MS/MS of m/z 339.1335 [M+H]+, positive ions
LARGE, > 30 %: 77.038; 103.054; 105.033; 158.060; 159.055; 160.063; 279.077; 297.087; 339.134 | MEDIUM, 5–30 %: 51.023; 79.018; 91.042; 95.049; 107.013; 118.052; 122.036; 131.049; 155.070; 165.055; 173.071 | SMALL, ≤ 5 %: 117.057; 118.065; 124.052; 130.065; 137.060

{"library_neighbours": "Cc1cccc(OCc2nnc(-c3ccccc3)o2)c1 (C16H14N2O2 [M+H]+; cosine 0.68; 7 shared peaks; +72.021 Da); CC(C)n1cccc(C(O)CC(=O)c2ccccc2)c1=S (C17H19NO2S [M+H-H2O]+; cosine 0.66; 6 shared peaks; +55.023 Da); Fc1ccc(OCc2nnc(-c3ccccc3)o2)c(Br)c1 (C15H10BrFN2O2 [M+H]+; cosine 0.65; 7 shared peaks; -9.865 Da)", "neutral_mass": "338.1267", "candidate_formulas": "C19H18N2O4 (-1.3 ppm), C11H20ClFN6O3 (-2.1 ppm), C10H17F3N8S (+3.9 ppm); 34 CHNOPSFCl formulas within 5 ppm", "formula": "C19H18N2O4", "precursor_ion": "C19H19N2O4+", "fragments": "297.087 C16H13N2O4+, 160.063 C9H8N2O+, 159.055 C9H7N2O+, 105.033 C7H5O+, 77.038 C6H5+", "diagnostic_ions": "105.033 = benzoyl; 77.038 = phenyl", "smiles": "CCCOC(=O)c1ccc(OCc2nnc(-c3ccccc3)o2)cc1", "name": "propyl 4-[(5-phenyl-1,3,4-oxadiazol-2-yl)methoxy]benzoate", "instrument": "Orbitrap ID-X, MSn scans merged into one pseudo-MS2", "collision_energy": "stepped or merged NCE 20/30/40/45/60"}
